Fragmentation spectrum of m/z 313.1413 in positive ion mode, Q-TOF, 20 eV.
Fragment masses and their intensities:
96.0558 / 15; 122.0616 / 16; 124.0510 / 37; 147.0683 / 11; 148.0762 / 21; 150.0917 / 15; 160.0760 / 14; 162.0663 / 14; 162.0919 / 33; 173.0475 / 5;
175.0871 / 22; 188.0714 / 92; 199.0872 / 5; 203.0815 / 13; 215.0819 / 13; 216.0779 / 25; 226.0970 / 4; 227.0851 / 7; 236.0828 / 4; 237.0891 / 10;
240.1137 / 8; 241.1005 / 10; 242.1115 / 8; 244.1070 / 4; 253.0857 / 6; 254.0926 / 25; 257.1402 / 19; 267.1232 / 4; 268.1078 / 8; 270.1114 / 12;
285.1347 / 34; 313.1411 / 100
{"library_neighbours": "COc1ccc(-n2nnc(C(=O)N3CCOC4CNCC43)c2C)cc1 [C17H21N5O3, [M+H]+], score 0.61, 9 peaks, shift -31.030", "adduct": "[M+H]+", "formula": "C15H16N6O2", "fragments": "253.0857 C12H9N6O+, 237.0891 C12H9N6+, 216.0779 C11H10N3O2+, 124.0510 C5H6N3O+, 96.0558 C4H6N3+", "rdbe": "11", "groups": "amide, methoxy, benzene ring, pyrazole", "smiles": "COc1ccc(-n2nnc(C(=O)Nc3cnn(C)c3)c2C)cc1"}
